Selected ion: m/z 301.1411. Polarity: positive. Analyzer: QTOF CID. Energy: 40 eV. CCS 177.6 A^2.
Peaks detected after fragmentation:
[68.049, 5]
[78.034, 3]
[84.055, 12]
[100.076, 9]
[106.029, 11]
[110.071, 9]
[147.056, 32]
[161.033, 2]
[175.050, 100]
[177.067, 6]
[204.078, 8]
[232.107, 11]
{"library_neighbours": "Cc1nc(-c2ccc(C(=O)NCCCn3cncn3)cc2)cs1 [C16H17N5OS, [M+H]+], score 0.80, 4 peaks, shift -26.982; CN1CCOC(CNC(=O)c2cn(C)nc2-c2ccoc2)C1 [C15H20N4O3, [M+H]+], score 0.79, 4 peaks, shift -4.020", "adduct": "[M+H]+", "formula": "C14H16N6O2", "fragments": "232.107 C12H14N3O2+; 204.078 C10H10N3O2+; 177.067 C9H9N2O2+; 175.050 C9H7N2O2+; 147.056 C8H7N2O+; 110.071 C5H8N3+; 84.055 C3H6N3+; 68.049 C4H6N+", "smiles": "Cc1cc(C(=O)NCCCn2cncn2)c2c(C)noc2n1"}
